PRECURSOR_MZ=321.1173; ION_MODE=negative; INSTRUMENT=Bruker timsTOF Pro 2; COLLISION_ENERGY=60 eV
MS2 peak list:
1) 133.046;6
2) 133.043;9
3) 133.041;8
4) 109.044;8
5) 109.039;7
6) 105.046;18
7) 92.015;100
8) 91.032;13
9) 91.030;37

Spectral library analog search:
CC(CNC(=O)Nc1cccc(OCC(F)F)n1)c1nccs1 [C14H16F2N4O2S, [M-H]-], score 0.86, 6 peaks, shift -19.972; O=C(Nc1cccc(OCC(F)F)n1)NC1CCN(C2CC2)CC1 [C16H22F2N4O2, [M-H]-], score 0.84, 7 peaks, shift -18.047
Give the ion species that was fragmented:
[M-H]-
Possible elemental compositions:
C15H16F2N4O2 (+1.4 ppm), C15H19FN4OS (-5.5 ppm), C10H14F4N8 (-9.9 ppm); 53 CHNOPSFCl formulas within 10 ppm
Neutral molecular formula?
C15H16F2N4O2
Annotate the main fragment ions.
105.046 C6H5N2-; 92.015 C5H2NO-; 91.030 C5H3N2-
Structure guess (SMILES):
Cc1cccc(CNC(=O)Nc2cccc(OCC(F)F)n2)n1
What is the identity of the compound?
1-[6-(2,2-difluoroethoxy)pyridin-2-yl]-3-[(6-methylpyridin-2-yl)methyl]urea
